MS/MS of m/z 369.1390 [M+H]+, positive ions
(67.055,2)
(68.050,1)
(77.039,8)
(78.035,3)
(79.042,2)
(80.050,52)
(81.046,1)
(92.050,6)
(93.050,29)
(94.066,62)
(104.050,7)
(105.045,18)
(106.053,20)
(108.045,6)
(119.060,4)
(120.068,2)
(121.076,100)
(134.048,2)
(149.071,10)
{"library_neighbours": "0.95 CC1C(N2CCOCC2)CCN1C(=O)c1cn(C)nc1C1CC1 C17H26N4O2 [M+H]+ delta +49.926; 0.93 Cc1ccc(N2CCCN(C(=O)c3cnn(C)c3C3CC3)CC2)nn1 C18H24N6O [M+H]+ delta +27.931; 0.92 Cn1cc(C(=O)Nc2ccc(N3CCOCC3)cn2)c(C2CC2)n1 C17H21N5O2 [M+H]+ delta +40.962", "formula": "C19H20N4O2S", "diagnostic_ions": "77.039 = phenyl", "smiles": "CCOc1ccccc1-c1csc(NC(=O)c2cn(C)nc2C2CC2)n1", "instrument": "Bruker timsTOF Pro 2", "collision_energy": "60 eV", "ccs": "188.5"}
